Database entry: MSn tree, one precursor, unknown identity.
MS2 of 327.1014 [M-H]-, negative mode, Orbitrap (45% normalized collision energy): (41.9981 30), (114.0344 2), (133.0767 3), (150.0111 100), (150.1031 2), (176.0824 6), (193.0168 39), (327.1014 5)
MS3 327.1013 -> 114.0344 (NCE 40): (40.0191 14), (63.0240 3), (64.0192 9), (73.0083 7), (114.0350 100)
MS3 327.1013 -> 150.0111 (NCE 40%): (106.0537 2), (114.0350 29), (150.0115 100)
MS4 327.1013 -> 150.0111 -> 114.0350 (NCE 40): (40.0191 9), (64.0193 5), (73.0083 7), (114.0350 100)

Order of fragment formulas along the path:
C17H16ClN4O- -(C9H12ClN3O)-> C8H4N-
C17H16ClN4O- -(C9H11N3O)-> C8H5ClN- -(ClH)-> C8H4N-
{"formula": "C17H17ClN4O", "smiles": "O=C(c1cc2cc(Cl)ccc2[nH]1)N1CCCCC1c1ncc[nH]1"}
